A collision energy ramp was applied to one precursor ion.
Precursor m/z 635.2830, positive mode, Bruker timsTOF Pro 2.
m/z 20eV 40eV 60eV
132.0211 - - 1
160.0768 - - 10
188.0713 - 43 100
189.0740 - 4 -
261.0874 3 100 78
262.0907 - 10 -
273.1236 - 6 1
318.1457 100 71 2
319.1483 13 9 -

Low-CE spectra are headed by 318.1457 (C16H20N3O4+); high-CE spectra are headed by 188.0713 (C11H10NO2+).
Determine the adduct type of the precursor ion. [2M+H]+. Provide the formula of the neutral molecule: C16H19N3O4. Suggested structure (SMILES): NC(=O)C1CN(C(=O)c2ccc(C(=O)NC3CC3)cc2)CCO1.
